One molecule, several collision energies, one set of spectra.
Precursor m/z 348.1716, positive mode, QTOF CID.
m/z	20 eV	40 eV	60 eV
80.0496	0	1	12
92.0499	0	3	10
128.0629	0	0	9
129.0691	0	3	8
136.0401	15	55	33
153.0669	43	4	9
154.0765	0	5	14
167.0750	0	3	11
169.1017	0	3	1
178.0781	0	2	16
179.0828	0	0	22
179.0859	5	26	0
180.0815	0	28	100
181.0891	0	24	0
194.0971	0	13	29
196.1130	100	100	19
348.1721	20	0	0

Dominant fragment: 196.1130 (C14H14N+) at low energy, 180.0815 (C13H10N+) at high energy.
adduct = [M+H]+
fragments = 196.1130 C14H14N+; 194.0971 C14H12N+; 181.0891 C13H11N+; 180.0815 C13H10N+; 179.0859 C14H11+; 179.0828 C9H11N2O2+; 178.0781 C14H10+; 153.0669 C7H9N2O2+
formula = C21H21N3O2
smiles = c1cc(CC(NC(=O)c2c[nH]c(C)cc2=O)c2cccnc2)ccc1C
